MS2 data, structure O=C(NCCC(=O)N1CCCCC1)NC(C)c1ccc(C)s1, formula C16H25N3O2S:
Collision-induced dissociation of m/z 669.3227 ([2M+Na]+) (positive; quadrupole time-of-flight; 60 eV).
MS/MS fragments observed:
179.116 6 C8H16N2NaO+
205.095 9 C9H14N2NaO2+
222.121 5 C9H17N3NaO2+
346.156 100 C16H25N3NaO2S+
